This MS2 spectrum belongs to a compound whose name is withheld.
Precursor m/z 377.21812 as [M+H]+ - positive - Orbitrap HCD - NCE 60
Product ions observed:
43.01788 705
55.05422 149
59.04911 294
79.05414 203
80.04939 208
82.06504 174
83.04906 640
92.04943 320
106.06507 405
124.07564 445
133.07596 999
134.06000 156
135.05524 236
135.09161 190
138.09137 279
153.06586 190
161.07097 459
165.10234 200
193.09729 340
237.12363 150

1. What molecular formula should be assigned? C19H28N4O4
2. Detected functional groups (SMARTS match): amide; methoxy; pyrazole
3. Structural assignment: COCCn1nc2c(c1C(=O)NCCc1nc(C)oc1C)CC(C)OC2C
